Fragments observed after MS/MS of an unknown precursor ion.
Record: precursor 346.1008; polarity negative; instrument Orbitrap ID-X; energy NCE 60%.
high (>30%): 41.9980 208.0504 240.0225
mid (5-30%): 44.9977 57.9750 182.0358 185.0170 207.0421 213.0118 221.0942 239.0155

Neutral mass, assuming [M-H]-: 346.1008 + 1.0073 = 347.1081 Da.
Filtering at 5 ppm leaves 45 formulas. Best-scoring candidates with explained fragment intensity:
C10H15F2N9OS -2.2 ppm, 94%
C12H13N9O4 -2.8 ppm, 92%
C20H17N3OS -3.3 ppm, 97%
C9H22FN5O4S2 -4.7 ppm, 97%
Coverage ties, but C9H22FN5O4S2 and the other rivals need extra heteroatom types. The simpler C20H17N3OS is right (-3.3 ppm; RDBE 14).
Explaining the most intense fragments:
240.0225 C12H6N3OS-, loss of C8H10
41.9980 CNO-, loss of C19H16N2S; cyanate
Here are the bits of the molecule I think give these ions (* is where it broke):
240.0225 *C(=O)Nc1cccc(-c2cn3ccsc3n2)c1
Everything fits Cc1ccc(C(=O)Nc2cccc(-c3cn4ccsc4n3)c2)cc1C, a C20H17N3OS molecule.
